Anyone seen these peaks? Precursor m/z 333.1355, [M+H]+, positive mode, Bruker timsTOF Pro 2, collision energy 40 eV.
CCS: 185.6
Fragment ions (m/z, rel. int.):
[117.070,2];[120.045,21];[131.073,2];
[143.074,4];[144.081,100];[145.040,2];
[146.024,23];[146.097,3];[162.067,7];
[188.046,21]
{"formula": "C19H16N4O2", "groups": "amide, benzene ring, indole", "smiles": "[nH]1cc(CC(=O)Nc2ccc(-c3nnco3)cc2)c2c(C)cccc12"}
